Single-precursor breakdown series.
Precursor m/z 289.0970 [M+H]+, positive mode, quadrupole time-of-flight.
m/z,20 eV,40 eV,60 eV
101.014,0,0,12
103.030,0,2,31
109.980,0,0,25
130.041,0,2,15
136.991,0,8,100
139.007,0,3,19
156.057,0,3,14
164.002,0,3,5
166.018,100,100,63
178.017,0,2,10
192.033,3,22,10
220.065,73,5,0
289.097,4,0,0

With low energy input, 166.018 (C7H5ClN3+) is the prominent product ion; with high energy input, 136.991 (C6H2ClN2+) is.
fragments: 220.065 C11H11ClN3+, 192.033 C9H7ClN3+, 178.017 C8H5ClN3+, 166.018 C7H5ClN3+, 139.007 C6H4ClN2+, 136.991 C6H2ClN2+, 130.041 C7H4N3+, 109.980 C5HClN+
formula: C13H13ClN6
smiles: N#Cc1cnc(N2CCC(n3cncn3)CC2)c(Cl)c1
